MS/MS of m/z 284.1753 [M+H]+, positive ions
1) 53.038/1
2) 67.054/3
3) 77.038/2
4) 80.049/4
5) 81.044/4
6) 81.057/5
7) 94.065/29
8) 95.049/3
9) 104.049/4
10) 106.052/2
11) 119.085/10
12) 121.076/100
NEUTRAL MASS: 283.1685
FORMULA: C17H21N3O
FRAGMENTS: 121.076 C7H9N2+, 119.085 C9H11+, 94.065 C6H8N+
SMILES: CCc1cccc(CC(=O)NC2CCCc3cn[nH]c32)c1
INSTRUMENT: Orbitrap ID-X
COLLISION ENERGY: NCE 60
